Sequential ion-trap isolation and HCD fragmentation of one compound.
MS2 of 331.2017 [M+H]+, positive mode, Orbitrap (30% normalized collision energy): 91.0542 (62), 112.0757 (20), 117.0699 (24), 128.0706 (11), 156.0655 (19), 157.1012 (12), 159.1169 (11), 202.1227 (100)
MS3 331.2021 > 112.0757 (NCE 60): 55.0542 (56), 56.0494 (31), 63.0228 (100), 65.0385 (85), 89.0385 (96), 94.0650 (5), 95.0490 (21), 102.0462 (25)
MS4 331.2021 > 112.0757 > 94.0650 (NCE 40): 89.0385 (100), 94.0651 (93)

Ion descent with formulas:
C19H27N2O3+ -(C13H17NO2)-> C6H10NO+ -(H2O)-> C6H8N+
formula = C19H26N2O3
name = 1-(4-benzylpiperidine-1-carbonyl)piperidine-4-carboxylic acid
smiles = C(=O)(N1CCC(Cc2ccccc2)CC1)N1CCC(C(=O)O)CC1
